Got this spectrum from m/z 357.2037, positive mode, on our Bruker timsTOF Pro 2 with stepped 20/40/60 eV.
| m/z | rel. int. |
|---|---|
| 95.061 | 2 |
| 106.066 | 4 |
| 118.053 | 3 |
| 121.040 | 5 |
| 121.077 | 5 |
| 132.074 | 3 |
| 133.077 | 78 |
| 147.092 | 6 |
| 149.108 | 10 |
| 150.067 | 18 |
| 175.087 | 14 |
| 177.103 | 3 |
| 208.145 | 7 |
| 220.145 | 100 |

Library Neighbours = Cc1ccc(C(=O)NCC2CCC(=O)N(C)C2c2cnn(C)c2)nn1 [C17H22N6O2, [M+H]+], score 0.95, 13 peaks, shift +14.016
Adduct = [M+H]+
Formula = C18H24N6O2
Rdbe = 10
Groups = amide; lactam; pyrazole
Smiles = CCN1C(=O)CCC(CNC(=O)c2ccc(C)nn2)C1c1cnn(C)c1
